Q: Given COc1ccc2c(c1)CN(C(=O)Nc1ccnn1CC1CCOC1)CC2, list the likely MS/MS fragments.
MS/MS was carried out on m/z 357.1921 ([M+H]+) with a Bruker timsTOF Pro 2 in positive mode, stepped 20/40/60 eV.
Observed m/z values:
strong (>30%): 194.093 357.193
medium (5-30%): 190.087 164.108 172.076 175.064
weak (<5%): 122.035 110.035
